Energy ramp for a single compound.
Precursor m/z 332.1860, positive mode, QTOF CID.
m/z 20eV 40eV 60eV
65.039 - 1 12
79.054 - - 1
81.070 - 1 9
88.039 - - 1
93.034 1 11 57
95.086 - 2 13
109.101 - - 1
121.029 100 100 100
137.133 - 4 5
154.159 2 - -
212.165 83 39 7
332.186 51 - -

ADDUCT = [M+H]+
FRAGMENTS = 212.165 C12H22NO2+, 121.029 C7H5O2+, 95.086 C7H11+, 93.034 C6H5O+, 65.039 C5H5+
FORMULA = C19H25NO4
SMILES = C(OC(=O)c1ccc(O)cc1)C(=O)N1CC2(C)CC1CC(C)(C)C2
